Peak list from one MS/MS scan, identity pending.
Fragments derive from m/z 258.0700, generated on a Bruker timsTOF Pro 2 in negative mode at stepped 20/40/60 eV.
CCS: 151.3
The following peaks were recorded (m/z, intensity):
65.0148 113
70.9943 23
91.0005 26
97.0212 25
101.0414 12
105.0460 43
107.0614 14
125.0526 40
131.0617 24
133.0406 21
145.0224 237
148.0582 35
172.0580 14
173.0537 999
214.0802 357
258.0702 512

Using [M-H]-, the arithmetic 258.0700 + 1.0073 gives 259.0773 Da for M.
Of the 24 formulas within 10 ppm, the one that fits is C10H11F2N3O3 (+1.7 ppm, RDBE 6).
Major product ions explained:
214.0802 C9H10F2N3O-, loss of carbon dioxide (CO2)
148.0582 C6H8F2NO-, loss of C4H2N2O2
65.0148 C3HN2-, loss of C7H9F2NO3
Note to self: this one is FC(F)C1(C(=O)Nc2cc(C(=O)O)[nH]n2)CCC1, C10H11F2N3O3.
